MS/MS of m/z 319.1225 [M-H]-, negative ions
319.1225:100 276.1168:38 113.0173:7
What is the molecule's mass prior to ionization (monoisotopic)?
320.1307
Which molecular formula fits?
C15H20N4O2S
Annotated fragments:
276.1168 C14H18N3OS-; 113.0173 C4H5N2S-
DBE:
8
In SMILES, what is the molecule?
CC(C)CC(C(=O)Nc1nc(CC(N)=O)cs1)n1cccc1
Any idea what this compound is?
N-[4-(2-amino-2-oxoethyl)-1,3-thiazol-2-yl]-4-methyl-2-(1H-pyrrol-1-yl)pentanamide
MS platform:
Orbitrap ID-X
Collision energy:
NCE 20
